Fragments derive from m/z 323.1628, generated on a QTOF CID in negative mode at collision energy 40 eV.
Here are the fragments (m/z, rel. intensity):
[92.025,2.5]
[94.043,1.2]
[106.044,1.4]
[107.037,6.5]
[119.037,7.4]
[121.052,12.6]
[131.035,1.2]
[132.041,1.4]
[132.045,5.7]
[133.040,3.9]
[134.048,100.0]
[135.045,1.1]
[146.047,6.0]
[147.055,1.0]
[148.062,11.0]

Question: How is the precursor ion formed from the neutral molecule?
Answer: [M-H]-
Question: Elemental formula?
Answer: C17H20N6O
Question: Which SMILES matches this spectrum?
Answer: CCCCc1ccc(NC(=O)Cn2cnc3c(N)ncnc32)cc1
Question: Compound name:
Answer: 2-(6-amino-9H-purin-9-yl)-N-(4-butylphenyl)acetamide
